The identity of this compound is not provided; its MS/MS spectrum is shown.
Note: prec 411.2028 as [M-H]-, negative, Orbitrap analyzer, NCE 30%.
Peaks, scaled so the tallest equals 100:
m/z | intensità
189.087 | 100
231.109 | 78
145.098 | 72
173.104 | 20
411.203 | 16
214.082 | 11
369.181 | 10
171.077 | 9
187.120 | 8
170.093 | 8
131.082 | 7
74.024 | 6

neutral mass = 412.2111
formula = C22H28N4O4
rdbe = 11
class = Diphenylmethanes
smiles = C(OCC(c1ccccc1)c1ccccc1)C(=O)NC(CCCN=C(N)N)C(=O)O
